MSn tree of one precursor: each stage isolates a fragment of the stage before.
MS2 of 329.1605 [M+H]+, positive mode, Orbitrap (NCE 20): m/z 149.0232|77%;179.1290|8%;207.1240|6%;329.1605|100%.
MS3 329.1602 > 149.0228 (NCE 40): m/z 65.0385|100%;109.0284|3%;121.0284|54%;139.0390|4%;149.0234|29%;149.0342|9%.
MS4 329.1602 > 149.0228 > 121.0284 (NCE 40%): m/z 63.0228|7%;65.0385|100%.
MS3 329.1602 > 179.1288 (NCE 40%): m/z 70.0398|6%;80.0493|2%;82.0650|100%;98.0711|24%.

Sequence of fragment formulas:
C17H21N4O3+ -(C9H16N4)-> C8H5O3+ -(CO)-> C7H5O2+
C17H21N4O3+ -(C8H6O3)-> C9H15N4+
Neutral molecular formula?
C17H20N4O3
Structural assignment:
CCn1cnnc1C1CCN(C(=O)c2ccc3c(c2)OCO3)CC1
